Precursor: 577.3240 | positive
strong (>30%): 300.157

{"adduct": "[2M+Na]+", "neutral_mass": "277.1678", "formula": "C16H23NO3", "fragments": "300.157 C16H23NNaO3+", "instrument": "Bruker timsTOF Pro 2", "collision_energy": "stepped 20/40/60 eV", "ccs": "233.1"}
